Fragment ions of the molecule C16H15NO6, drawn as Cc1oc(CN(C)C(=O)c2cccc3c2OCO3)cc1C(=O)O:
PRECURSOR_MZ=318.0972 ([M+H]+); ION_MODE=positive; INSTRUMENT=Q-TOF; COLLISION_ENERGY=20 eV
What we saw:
121.0288 5 C7H5O2+
139.0395 100 C7H7O3+
149.0236 59 C8H5O3+
180.0659 32 C9H10NO3+
192.0661 5 C10H10NO3+
Ion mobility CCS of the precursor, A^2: 173.1
